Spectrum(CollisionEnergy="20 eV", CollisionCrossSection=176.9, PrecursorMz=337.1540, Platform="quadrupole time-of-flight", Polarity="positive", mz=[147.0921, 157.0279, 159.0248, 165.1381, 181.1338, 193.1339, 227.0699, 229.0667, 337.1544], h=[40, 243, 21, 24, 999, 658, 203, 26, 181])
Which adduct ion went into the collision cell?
[M+H]+
Neutral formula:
C15H21ClN6O
Structural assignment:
Cc1nn(C)c(C)c1C1OCCC1CNc1ncnc(N)c1Cl
